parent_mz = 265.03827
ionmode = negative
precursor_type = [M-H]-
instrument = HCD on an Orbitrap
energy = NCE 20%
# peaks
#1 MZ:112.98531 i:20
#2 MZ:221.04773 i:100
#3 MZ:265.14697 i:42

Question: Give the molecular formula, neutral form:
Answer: C12H11ClN2O3
Question: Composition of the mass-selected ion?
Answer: C12H10ClN2O3-
